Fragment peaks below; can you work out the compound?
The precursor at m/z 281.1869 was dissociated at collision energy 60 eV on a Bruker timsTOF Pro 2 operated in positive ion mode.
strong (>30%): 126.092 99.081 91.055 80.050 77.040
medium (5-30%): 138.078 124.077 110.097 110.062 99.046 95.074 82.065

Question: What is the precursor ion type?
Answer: [M+H]+
Question: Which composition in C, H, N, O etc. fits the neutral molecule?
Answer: C15H24N2O3
Question: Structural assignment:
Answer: c1(CNC(=O)C2CCCOC2C)c(CC)noc1CC
